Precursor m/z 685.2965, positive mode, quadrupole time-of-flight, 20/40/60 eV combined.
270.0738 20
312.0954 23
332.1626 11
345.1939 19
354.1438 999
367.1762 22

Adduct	[2M+Na]+
Neutral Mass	331.1532
Formula	C17H21N3O4
Precursor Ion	C34H42N6NaO8+
Smiles	CC(C)c1noc(CCC(=O)Nc2cccc(CCC(=O)O)c2)n1
